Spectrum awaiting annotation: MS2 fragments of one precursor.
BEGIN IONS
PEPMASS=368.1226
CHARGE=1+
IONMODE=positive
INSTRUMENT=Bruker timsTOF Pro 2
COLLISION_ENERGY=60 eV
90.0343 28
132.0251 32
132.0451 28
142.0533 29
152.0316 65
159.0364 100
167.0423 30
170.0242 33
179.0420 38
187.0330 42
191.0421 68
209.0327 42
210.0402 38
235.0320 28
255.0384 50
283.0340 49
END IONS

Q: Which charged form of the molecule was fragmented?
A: [M+H]+
Q: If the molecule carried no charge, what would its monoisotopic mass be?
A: 367.1144
Q: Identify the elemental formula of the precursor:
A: C17H17F3N3O3+
Q: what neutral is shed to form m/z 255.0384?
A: C6H11NO
Q: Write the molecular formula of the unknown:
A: C17H16F3N3O3
Q: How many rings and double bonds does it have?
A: 10
Q: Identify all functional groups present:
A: ester; amide; benzene ring; pyrazole; trifluoromethyl
Q: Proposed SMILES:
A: CCOC(=O)c1cnn(-c2ccc(C(=O)NC3CC3)cc2)c1C(F)(F)F
